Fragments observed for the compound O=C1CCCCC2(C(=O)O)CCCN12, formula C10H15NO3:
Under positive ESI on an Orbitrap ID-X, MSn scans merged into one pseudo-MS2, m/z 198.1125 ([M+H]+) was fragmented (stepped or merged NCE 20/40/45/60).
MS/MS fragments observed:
198.1123 100
152.1069 98
124.1120 50
134.0963 32
67.0541 17
110.0963 15
109.1011 14
96.0807 13
80.0494 6
106.0650 6
82.0650 5
83.0729 5
81.0698 5
79.0541 5
108.0807 5
81.0572 4
